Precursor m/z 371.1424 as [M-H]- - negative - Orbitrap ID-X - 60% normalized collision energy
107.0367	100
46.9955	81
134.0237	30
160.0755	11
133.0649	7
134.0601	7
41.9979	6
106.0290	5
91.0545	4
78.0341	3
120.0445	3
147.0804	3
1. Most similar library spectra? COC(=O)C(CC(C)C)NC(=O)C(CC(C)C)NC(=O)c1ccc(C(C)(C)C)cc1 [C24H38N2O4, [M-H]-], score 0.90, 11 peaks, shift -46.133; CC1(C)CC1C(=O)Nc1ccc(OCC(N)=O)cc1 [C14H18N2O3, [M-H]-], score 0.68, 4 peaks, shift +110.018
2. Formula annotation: C20H24N2O3S
3. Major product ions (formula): 134.0237 C7H4NO2-, 107.0367 C6H5NO-, 46.9955 CH3S-
4. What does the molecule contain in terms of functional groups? amide, methoxy, thioether, benzene ring
5. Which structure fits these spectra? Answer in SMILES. COc1ccc(NC(=O)C(CCSC)NC(=O)c2ccc(C)cc2)cc1
